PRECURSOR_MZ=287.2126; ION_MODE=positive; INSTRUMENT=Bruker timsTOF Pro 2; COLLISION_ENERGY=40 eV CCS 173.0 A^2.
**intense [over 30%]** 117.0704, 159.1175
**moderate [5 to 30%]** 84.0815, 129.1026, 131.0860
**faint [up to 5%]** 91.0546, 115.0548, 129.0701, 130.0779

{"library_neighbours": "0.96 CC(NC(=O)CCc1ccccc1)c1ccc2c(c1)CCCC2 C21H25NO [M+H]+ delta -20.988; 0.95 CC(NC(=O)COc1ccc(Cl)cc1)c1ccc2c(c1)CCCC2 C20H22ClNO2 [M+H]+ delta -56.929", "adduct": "[M+H]+", "candidate_formulas": "C15H27FN2O2 (-1.2 ppm), C18H26N2O (+2.8 ppm), C16H31O2P (-2.9 ppm), C17H31ClO (-3.6 ppm), C13H26F4N2 (+7.4 ppm); 8 CHNOPSFCl formulas within 10 ppm", "formula": "C18H26N2O", "groups": "lactam; secondary amine; benzene ring", "smiles": "C1CCCc2cc(C(C)NC3CCCCNC3=O)ccc21"}
